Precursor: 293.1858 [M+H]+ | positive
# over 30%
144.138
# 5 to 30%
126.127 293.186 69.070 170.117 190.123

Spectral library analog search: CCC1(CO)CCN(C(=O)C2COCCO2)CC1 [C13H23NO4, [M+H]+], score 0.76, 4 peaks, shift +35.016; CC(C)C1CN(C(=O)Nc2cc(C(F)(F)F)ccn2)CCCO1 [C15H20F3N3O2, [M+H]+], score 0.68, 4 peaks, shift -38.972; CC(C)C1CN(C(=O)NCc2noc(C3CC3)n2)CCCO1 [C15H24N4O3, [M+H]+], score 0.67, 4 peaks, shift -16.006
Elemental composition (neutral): C16H24N2O3
Interpreted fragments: 144.138 C8H18NO+; 126.127 C8H16N+; 69.070 C5H9+
Structure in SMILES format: CCC1(CO)CCN(C(=O)Nc2cccc(OC)c2)CC1
Instrument: Orbitrap ID-X
CE: NCE 30%
